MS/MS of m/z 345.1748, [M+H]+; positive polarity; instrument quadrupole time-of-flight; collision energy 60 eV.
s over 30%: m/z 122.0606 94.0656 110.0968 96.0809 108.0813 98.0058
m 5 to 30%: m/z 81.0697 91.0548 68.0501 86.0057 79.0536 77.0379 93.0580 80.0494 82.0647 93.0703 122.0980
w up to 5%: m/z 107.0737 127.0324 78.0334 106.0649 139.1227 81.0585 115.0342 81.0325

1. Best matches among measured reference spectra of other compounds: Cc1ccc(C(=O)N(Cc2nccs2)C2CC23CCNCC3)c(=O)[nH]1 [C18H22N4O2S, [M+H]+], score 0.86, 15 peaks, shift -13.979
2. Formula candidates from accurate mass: C18H24N4OS (+1.3 ppm), C10H20N10O4 (+1.8 ppm), C14H26F2O7 (+8.3 ppm), C18H29FOS2 (+9.1 ppm), C15H25ClF4N2 (+9.5 ppm); 50 CHNOPSFCl formulas within 10 ppm
3. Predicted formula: C18H24N4OS
4. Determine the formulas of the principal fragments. 122.0606 C7H8NO+, 110.0968 C7H12N+, 108.0813 C7H10N+, 96.0809 C6H10N+, 94.0656 C6H8N+
5. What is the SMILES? Cc1ccc(O)c(CN(Cc2nccs2)C2CC23CCNCC3)n1
